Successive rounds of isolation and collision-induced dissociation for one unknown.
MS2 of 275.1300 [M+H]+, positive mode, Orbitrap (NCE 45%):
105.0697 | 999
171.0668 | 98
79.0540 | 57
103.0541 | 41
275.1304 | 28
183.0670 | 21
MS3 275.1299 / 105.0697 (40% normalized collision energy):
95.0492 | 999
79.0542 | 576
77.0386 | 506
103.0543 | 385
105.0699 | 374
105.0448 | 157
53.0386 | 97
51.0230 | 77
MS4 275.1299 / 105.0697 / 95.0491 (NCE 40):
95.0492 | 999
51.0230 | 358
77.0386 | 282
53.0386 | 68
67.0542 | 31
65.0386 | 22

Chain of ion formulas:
C17H15N4+, minus C9H6N4 gives C8H9+
State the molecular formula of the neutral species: C17H14N4
Best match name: Senexin A
SMILES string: N#Cc1ccc2ncnc(NCCc3ccccc3)c2c1
